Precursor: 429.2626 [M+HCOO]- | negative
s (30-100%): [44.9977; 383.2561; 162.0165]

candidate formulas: C13H34ClFN10 (+0.9 ppm), C18H33FN6O2 (-1.3 ppm), C21H32N6O (+1.7 ppm), C26H34F2 (+4.0 ppm), C15H34F2N6O3 (-4.3 ppm); 13 CHNOPSFCl formulas within 5 ppm
formula: C21H32N6O
precursor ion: C22H33N6O3-
fragments: 383.2561 C21H31N6O-
neutral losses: CH2O2 (formic acid from the adduct) to 383.2561
rdbe: 9
smiles: CCc1cc(N2CCCC(Nc3cc(COC)nc(C(C)(C)C)n3)C2)ncn1
name: 2-tert-butyl-N-[1-(6-ethylpyrimidin-4-yl)piperidin-3-yl]-6-(methoxymethyl)pyrimidin-4-amine
instrument: Orbitrap ID-X
collision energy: NCE 15%
